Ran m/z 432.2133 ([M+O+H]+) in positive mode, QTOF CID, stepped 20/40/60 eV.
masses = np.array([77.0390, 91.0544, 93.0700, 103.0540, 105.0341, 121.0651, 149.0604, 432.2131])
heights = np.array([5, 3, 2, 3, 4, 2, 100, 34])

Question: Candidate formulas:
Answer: C21H35FNO2PS (+0.2 ppm), C22H29N3O5 (+0.9 ppm), C17H30ClF4N5 (-3.6 ppm), C17H35F2N3O2S2 (-6.7 ppm), C23H27F2N3O2 (+9.6 ppm); 87 CHNOPSFCl formulas within 10 ppm
Question: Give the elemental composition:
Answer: C22H29N3O5
Question: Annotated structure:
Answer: CCOC1(c2nc(C3CCCO3)no2)CCN(Cc2cccc3c2OCCO3)CC1
